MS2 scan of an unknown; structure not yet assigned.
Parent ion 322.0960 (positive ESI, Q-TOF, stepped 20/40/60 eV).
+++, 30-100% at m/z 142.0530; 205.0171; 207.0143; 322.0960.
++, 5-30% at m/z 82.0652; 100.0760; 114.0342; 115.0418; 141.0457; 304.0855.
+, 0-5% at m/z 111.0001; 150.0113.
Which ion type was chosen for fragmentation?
[M+H]+
Monoisotopic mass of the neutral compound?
321.0880
Give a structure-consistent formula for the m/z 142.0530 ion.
C9H6N2+
Neutral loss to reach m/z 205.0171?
C5H11NO2
Based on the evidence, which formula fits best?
C15H16ClN3O3
What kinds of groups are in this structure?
amide; alcohol; benzene ring; pyrrolidine; pyrazole; aryl chloride
Resolved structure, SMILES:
O=C(c1ccn(-c2cccc(Cl)c2)n1)N1CC(O)CC1CO
